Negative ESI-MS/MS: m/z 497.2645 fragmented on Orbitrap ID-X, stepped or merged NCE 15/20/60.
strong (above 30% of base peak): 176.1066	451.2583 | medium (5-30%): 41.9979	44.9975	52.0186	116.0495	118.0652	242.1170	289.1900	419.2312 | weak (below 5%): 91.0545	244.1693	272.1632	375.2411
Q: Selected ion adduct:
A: [M+HCOO]-
Q: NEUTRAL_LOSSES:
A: CH2O2 (formic acid from the adduct) to 451.2583
Q: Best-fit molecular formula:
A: C27H36N2O4
Q: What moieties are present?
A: ester; amide; methoxy; benzene ring
Q: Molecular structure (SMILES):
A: COC(=O)C(Cc1ccccc1)NC(=O)C(CC(C)C)NC(=O)c1ccc(C(C)(C)C)cc1
